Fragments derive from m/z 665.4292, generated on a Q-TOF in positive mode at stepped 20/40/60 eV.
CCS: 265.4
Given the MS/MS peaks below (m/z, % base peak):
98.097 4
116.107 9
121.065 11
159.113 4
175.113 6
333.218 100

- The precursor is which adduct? [2M+H]+
- Give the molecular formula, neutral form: C19H28N2O3
- What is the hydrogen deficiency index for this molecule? 7
- Report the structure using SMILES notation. COc1ccccc1C1(CNC(=O)N2CC(C(C)(C)O)C2)CCC1
- Known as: 3-(2-hydroxypropan-2-yl)-N-{[1-(2-methoxyphenyl)cyclobutyl]methyl}azetidine-1-carboxamide
